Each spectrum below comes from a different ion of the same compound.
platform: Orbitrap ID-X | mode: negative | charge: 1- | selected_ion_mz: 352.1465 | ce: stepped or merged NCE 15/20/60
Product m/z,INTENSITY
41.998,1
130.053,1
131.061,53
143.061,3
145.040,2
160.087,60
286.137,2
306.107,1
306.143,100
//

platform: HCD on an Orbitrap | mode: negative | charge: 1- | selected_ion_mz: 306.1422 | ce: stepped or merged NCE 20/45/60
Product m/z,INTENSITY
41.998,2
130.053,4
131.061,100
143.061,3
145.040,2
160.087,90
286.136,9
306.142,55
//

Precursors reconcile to 307.1483 from 352.1465 as [M+HCOO]-; 307.1495 from 306.1422 as [M-H]-.
Give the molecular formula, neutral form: C16H19F2N3O
Which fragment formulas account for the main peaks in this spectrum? from the [M+HCOO]- precursor, 160.087 C9H10N3-, 131.061 C8H7N2-
Predicted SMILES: O=C(NCCc1nc2ccccc2[nH]1)C1CCCC(F)(F)C1
